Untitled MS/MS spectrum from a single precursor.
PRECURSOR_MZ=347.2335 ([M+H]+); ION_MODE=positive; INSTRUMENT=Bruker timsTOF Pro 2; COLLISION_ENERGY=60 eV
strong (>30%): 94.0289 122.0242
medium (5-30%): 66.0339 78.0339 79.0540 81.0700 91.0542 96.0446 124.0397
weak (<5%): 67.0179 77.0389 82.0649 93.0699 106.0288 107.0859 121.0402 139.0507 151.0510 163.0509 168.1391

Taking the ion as [M+H]+, the neutral mass is 347.2335 - 1.0073 = 346.2262 Da.
Within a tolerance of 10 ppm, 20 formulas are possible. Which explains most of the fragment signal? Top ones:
C20H30N2O3 +1.7 ppm, 100%
C15H31ClN6O +4.1 ppm, 63%
C14H31N6O2P +4.7 ppm, 61%
C13H27FN8O2 +6.1 ppm, 61%
Formula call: C20H30N2O3 | +1.7 ppm | RDBE 7
Product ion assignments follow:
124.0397 C6H6NO2+, loss of C14H25NO
122.0242 C6H4NO2+, loss of C14H27NO
96.0446 C5H6NO+, loss of C15H25NO2
94.0289 C5H4NO+, loss of C15H27NO2
91.0542 C7H7+, loss of C13H24N2O3
81.0700 C6H9+, loss of C14H22N2O3
79.0540 C6H7+, loss of C14H24N2O3
78.0339 C5H4N+, loss of C15H27NO3
66.0339 C4H4N+, loss of C16H27NO3
Hence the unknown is C1(C2CCN(C(=O)c3ccnc(OC(C)CC)c3)CC2)CCOCC1, corresponding to C20H30N2O3.
